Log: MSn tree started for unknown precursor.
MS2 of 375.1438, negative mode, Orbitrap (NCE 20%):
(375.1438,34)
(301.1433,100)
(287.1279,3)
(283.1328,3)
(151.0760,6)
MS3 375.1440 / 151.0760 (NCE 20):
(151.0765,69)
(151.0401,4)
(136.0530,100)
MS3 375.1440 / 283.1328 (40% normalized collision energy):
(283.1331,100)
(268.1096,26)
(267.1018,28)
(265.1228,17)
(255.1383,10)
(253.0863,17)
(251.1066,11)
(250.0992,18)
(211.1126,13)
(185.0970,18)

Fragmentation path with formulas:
C20H23O7-, minus C11H12O5 gives C9H11O2-
C20H23O7-, minus C2H4O4 gives C18H19O3-
1. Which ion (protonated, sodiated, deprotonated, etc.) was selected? [M-H]-
2. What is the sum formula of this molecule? C20H24O7
3. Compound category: Terpene lactones
4. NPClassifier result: Terpenoids > Triterpenoids
5. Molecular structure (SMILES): C=C1C(O)C2(O)OCC34C(CC5C(C)=CC(=O)C(O)C5(C)C23)OC(=O)CC14
6. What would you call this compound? Ailanthone
